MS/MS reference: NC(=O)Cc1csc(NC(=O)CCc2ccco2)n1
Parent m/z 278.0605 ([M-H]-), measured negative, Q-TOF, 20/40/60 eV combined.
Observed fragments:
strong (>30%): 235.055 [C11H11N2O2S-] 163.051 113.018 [C4H5N2S-]
medium (5-30%): 278.061 [C12H12N3O3S-] 95.050 [C6H7O-]
CCS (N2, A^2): 167.2
